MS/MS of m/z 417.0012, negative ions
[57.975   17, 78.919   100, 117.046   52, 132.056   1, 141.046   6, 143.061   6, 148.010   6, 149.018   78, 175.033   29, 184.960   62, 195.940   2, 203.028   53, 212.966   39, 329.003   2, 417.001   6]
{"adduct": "[M-H]-", "formula": "C17H15BrN4O2S", "diagnostic_ions": "78.919 = bromide", "groups": "amide, phenol, thioether, benzene ring, imidazole, aryl bromide", "name": "KH7", "smiles": "CC(Sc1nc2ccccc2[nH]1)C(=O)NN=Cc1cc(Br)ccc1O", "instrument": "Orbitrap ID-X, MSn scans merged into one pseudo-MS2", "collision_energy": "merged NCE 15/20/40/60"}
